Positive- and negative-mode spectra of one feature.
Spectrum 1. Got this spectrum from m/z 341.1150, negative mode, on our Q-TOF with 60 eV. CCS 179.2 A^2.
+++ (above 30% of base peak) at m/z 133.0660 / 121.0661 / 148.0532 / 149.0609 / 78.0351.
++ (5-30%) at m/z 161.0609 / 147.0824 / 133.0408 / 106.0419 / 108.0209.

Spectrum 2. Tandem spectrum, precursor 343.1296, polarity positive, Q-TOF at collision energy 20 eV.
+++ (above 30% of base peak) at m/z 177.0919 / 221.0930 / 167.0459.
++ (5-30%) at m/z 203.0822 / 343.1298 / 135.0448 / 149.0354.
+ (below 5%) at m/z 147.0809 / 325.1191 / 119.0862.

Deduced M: 342.1223 from 341.1150 as [M-H]-; 342.1223 from 343.1296 as [M+H]+.
Formula	C18H18N2O5
Fragments	from the [M+H]+ precursor, 221.0930 C11H13N2O3+; 203.0822 C11H11N2O2+; 177.0919 C11H13O2+; 167.0459 C7H7N2O3+; 149.0354 C7H5N2O2+
Smiles	CC(C)(CNC(=O)c1cccc(C(=O)O)n1)c1ccc2c(c1)OCO2
